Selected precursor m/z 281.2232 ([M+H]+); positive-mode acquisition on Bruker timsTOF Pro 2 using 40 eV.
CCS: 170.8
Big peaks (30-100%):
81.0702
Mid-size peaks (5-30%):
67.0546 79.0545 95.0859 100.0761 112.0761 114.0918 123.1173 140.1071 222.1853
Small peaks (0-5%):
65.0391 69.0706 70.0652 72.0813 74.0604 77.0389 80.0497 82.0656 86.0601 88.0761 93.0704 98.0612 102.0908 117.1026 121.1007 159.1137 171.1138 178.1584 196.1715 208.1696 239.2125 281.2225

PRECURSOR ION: C16H29N2O2+
DIAGNOSTIC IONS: 100.0761 = methylene-morpholinium
FORMULA: C16H28N2O2
SMILES: CC(=O)NCC1CN(CC2C(C)=CCCC2C)CCO1
NAME: N-({4-[(2,6-dimethylcyclohex-2-en-1-yl)methyl]morpholin-2-yl}methyl)acetamide
